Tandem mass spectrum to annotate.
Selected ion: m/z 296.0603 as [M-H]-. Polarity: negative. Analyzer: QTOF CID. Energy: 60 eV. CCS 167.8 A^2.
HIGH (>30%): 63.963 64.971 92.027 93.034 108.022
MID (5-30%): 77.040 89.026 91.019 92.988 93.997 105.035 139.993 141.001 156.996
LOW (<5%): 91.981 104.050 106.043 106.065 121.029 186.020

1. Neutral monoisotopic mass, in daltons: 297.0671
2. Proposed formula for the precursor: C13H14NO5S-
3. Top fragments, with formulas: 156.996 C6H5O3S-, 108.022 C6H4O2-, 93.997 CH4NO2S-, 93.034 C6H5O-, 92.988 CH3NO2S-, 92.027 C6H4O-, 64.971 HO2S-, 63.963 O2S-
4. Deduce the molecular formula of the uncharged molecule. C13H15NO5S
5. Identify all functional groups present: carboxylic acid; methoxy; sulfonamide; benzene ring; alkyne
6. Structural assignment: CC#CCN(C)S(=O)(=O)c1ccc(C(=O)O)cc1OC
7. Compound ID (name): 4-[(but-2-yn-1-yl)(methyl)sulfamoyl]-3-methoxybenzoic acid
